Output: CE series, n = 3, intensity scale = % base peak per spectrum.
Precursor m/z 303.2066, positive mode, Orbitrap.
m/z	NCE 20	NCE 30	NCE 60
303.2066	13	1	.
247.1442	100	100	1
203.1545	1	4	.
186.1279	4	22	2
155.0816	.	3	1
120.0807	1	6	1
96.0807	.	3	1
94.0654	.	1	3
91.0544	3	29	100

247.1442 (C14H19N2O2+) is most intense at low collision energy but is overtaken by 91.0544 (C7H7+) at high collision energy.
- What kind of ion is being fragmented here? [M+H]+
- Molecular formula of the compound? C18H26N2O2
- Inferred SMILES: CC(C)(C)OC(=O)NC1CN(Cc2ccccc2)CC12CC2
